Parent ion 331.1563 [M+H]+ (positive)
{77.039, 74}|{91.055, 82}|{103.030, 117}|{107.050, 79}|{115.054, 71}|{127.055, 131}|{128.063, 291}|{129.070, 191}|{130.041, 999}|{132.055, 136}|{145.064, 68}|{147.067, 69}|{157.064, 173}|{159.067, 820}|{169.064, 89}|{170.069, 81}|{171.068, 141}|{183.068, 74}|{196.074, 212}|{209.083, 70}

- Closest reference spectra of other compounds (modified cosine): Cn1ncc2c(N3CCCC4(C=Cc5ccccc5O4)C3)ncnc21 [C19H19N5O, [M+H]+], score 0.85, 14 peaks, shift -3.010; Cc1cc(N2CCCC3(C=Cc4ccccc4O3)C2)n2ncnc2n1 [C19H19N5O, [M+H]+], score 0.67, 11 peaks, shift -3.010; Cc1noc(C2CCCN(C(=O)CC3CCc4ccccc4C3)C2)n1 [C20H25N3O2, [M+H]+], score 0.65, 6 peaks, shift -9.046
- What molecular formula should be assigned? C20H18N4O
- Write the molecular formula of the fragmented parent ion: C20H19N4O+
- Enter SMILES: O1c2ccccc2C=CC12CCCN(c1ccc3nccnc3n1)C2
- MS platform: Bruker timsTOF Pro 2
- Which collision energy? 60 eV
- Collision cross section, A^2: 171.8
